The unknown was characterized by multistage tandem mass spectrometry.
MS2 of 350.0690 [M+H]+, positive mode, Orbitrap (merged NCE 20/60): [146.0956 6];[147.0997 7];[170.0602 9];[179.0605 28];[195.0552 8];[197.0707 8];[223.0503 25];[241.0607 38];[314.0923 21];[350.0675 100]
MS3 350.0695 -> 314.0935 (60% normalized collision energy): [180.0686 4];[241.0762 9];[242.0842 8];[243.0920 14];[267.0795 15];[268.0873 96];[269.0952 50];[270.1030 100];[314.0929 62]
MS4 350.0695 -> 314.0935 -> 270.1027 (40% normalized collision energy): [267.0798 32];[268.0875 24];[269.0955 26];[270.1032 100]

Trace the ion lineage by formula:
C19H13ClN3O2+ -(ClH)-> C19H12N3O2+ -(CO2)-> C18H12N3+
Proposed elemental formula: C19H12ClN3O2
Class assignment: Diazanaphthalenes / Naphthyridines
In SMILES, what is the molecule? O=C(O)c1ccc2c(c1)nc(Nc1cccc(Cl)c1)c1ccncc12
Proper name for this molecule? Silmitasertib
